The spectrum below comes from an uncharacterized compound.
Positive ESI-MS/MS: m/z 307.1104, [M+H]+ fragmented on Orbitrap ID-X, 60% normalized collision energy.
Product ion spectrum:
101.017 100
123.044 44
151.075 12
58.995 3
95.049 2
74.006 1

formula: C15H18N2O3S
smiles: O=C(Cc1ccc(OCC)c(OCC)c1)Nc1nccs1
